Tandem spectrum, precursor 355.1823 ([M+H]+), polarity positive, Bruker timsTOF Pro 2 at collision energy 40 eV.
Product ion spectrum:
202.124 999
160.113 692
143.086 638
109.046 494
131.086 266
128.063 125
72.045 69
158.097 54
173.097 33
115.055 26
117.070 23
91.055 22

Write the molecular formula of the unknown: C21H23FN2O2
Substructure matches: amide; benzene ring; piperidine; aryl fluoride
Putative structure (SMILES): CC(=O)N1CCC(C(=O)NCc2ccc(F)cc2)(c2ccccc2)CC1
